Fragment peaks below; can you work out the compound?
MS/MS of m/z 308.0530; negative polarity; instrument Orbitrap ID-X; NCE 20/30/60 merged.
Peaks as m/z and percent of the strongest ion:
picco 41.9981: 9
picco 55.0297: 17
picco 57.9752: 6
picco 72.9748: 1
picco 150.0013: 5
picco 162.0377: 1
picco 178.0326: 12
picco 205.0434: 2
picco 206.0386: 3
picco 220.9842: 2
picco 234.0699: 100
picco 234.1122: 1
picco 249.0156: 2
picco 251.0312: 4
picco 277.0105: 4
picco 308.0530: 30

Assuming [M-H]-, subtracting the adduct gives 308.0530 + 1.0073 = 309.0603 Da for the neutral.
5 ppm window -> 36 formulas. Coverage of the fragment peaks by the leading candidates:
C13H15N3O2S2 -0.9 ppm, 99%
C7H14F3N3O5S -1.1 ppm, 96%
C10H13F2N3O4S +2.6 ppm, 93%
C6H18ClFN5O2PS +3.7 ppm, 97%
Tie-break: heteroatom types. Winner C13H15N3O2S2 (-0.9 ppm, RDBE 8); runner-up C6H18ClFN5O2PS needs more element kinds.
Sub-formulas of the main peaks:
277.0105 C12H9N2O2S2-, loss of methylamine (CH5N)
251.0312 C11H11N2OS2-, loss of C2H3NO
57.9752 CNS-, loss of C12H14N2O2S
41.9981 CNO-, loss of C12H14N2OS2; cyanate
Putative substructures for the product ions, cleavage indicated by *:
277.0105 *C(=O)CSc1nc2sc3c(c2c(=O)[nH]1)CCCC3
251.0312 *CSc1nc2sc3c(c2c(=O)[nH]1)CCCC3
The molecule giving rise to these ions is C1CCc2sc3nc(SCC(=O)NC)[nH]c(=O)c3c2C1 (C13H15N3O2S2).
